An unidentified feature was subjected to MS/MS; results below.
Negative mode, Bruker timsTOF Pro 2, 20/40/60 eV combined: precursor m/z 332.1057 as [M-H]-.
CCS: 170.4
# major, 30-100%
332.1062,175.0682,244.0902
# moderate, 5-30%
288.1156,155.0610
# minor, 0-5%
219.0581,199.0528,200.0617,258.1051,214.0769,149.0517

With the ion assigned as [M-H]-, the free molecule has mass 332.1057 + 1.0073 = 333.1130.
A 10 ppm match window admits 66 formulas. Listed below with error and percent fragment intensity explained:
C9H16FN9O2S -0.6 ppm, 100%
C16H16FN3O4 +1.5 ppm, 100%
C16H19N3O3S -5.2 ppm, 100%
NOTE: C16H16FN3O4 and C16H19N3O3S tie on coverage -> reporting C16H16FN3O4 (+1.5 ppm, RDBE 10)
Fragments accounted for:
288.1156 C15H15FN3O2-, loss of carbon dioxide (CO2)
244.0902 C13H11FN3O-, loss of C3H4O3
175.0682 C10H8FN2-, loss of C6H7NO4
155.0610 C10H7N2-, loss of C6H8FNO4
Cleavage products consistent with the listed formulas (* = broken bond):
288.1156 *C1CN(C(=O)c2cc(F)cc3nc(C)c(C)nc23)CCO1
175.0682 *c1cc(F)cc2nc(C)c(C)nc12
155.0610 *c1cc(*)c2nc(C)c(C)nc2c1
Matched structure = 4-(7-fluoro-2,3-dimethylquinoxaline-5-carbonyl)morpholine-2-carboxylic acid, C16H16FN3O4, Cc1nc2cc(F)cc(C(=O)N3CCOC(C(=O)O)C3)c2nc1C
